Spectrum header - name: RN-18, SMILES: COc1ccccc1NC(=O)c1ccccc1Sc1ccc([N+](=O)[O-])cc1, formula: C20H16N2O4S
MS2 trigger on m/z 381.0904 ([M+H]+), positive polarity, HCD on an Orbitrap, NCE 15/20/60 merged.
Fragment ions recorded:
(183.0264, 4)[C12H7S+] (184.0342, 60)[C12H8S+] (200.0290, 7)[C12H8OS+] (211.0214, 16)[C13H7OS+] (212.0291, 61)[C13H8OS+] (244.0191, 7) (258.0219, 100)[C13H8NO3S+] (381.0902, 2)[C20H17N2O4S+]
